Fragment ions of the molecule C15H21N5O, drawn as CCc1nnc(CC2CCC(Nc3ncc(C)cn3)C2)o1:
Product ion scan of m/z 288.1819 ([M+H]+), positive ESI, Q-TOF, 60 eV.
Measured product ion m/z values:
low abundance, up to 5%:
77.039 [C6H5+]
less abundant, 5 to 30%:
71.061 [C3H7N2+], 79.055 [C6H7+], 81.071 [C6H9+], 83.061 [C4H7N2+], 113.072 [C5H9N2O+]
abundant, over 30%:
93.045 [C5H5N2+], 110.072 [C5H8N3+]
